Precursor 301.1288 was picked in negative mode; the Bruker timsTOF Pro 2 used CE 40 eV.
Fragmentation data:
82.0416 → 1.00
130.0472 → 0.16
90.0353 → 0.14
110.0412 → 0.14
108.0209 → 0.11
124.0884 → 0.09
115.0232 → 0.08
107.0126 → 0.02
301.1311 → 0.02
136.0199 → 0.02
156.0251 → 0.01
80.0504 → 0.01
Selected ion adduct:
[M-H]-
What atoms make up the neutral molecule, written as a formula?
C13H17F3N4O
Elemental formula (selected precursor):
C13H16F3N4O-
Suggested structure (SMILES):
CC(C)n1nccc1NC(=O)N1CC2CC2(C(F)(F)F)C1
